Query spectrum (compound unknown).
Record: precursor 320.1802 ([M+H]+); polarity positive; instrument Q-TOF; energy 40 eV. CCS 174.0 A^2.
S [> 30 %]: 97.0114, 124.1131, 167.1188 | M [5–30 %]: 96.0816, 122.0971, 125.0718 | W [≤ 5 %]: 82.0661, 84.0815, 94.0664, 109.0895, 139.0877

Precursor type [M+H]+; M(neutral) = 320.1802 - 1.0073 = 319.1729 Da.
Of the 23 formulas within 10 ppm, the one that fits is C17H25N3OS (+3.4 ppm, RDBE 7).
Sub-formulas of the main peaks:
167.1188 C9H15N2O+, loss of C8H11NS
125.0718 C6H9N2O+, loss of C11H17NS
124.1131 C8H14N+, loss of C9H12N2OS
97.0114 C5H5S+, loss of C12H21N3O
96.0816 C6H10N+, loss of C11H16N2OS
Assign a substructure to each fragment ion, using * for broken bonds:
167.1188 *C(=O)NC1CCN(CC=C)CC1
125.0718 *C(=O)NC1CCN(*)CC1
124.1131 *C1CCN(CC=C)CC1
97.0114 *Cc1cccs1
These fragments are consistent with 3-cyclopropyl-1-[1-(prop-2-en-1-yl)piperidin-4-yl]-3-[(thiophen-2-yl)methyl]urea, C17H25N3OS (C=CCN1CCC(NC(=O)N(Cc2cccs2)C2CC2)CC1).
